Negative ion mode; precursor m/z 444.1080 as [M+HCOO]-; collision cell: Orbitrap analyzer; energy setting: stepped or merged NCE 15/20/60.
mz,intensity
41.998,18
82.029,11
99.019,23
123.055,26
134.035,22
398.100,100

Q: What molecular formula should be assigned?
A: C19H18ClN5O3
Q: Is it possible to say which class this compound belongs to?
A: Indoles and derivatives / Indoles
Q: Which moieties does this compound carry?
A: amide, benzene ring, indole, aryl chloride
Q: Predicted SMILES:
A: Cc1nn(CC(=O)NCCc2c[nH]c3ccc(Cl)cc23)c(=O)c2noc(C)c12
Q: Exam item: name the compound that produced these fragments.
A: N-[2-(5-CHLORO-1H-INDOL-3-YL)ETHYL]-2-{3,4-DIMETHYL-7-OXO-6H,7H-[1,2]OXAZOLO[3,4-D]PYRIDAZIN-6-YL}ACETAMIDE
